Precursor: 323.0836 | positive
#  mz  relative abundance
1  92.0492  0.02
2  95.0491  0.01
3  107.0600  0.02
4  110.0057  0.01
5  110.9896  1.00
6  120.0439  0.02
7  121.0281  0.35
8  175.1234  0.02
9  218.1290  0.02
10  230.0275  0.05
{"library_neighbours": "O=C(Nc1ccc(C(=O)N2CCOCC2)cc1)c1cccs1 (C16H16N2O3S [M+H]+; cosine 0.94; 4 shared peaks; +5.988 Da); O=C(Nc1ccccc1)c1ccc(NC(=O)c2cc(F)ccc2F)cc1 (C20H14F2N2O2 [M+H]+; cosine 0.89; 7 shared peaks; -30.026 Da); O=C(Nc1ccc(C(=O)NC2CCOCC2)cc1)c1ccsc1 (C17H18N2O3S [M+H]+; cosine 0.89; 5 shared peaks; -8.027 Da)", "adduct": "[M+H]+", "candidate_formulas": "C13H14F4N2OS (+0.1 ppm), C8H20FN2O6PS (-0.2 ppm), C18H14N2O2S (-4.0 ppm), C9H21F2N2O2PS2 (+4.1 ppm), C14H10N8S (+4.4 ppm); 44 CHNOPSFCl formulas within 5 ppm", "formula": "C18H14N2O2S", "rdbe": "13", "smiles": "s1cccc1C(=O)Nc1ccc(C(=O)Nc2ccccc2)cc1", "name": "N-[4-(phenylcarbamoyl)phenyl]thiophene-2-carboxamide", "instrument": "Orbitrap ID-X", "collision_energy": "NCE 60"}
